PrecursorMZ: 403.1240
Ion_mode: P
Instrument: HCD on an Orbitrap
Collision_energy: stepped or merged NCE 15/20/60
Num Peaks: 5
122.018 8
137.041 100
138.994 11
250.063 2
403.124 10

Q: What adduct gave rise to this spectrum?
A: [M+H]+
Q: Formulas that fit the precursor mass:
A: C21H23ClN2O2S (-0.4 ppm), C17H22O11 (+1.3 ppm), C16H20F2N4O4S (-1.5 ppm), C17H21F3N4S2 (+1.9 ppm), C11H23F4N2O7P (-2.9 ppm); 95 CHNOPSFCl formulas within 5 ppm
Q: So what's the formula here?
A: C21H23ClN2O2S
Q: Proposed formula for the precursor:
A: C21H24ClN2O2S+
Q: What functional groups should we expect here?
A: amide; thioether; benzene ring; piperidine; aryl chloride
Q: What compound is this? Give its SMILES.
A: N(Cc1ccc(SC)cc1)C(=O)C1CCCN(C(=O)c2ccccc2Cl)C1
Q: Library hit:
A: 1-(2-CHLOROBENZOYL)-N-{[4-(METHYLSULFANYL)PHENYL]METHYL}PIPERIDINE-3-CARBOXAMIDE
